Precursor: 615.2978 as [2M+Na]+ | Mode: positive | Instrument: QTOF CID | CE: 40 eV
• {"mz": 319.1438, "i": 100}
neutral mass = 296.1536
formula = C15H21FN2O3
